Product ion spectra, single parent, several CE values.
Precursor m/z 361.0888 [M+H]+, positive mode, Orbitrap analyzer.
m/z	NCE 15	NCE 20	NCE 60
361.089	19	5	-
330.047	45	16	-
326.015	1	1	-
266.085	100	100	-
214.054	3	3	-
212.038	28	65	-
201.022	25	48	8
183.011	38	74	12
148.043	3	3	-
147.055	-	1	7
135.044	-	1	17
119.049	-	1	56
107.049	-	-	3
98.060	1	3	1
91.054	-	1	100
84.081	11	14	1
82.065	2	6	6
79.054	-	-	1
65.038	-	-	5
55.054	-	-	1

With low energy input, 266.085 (C13H16NO3S+) is the prominent product ion; with high energy input, 91.054 (C7H7+) is.
Which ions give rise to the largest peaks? 330.047 C13H16NO5S2+, 266.085 C13H16NO3S+, 212.038 C9H10NO3S+, 183.011 C8H7O3S+, 119.049 C8H7O+, 91.054 C7H7+, 84.081 C5H10N+. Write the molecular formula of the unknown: C14H20N2O5S2. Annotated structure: CNS(=O)(=O)C1CCN(S(=O)(=O)c2cccc3c2OCC3)CC1.
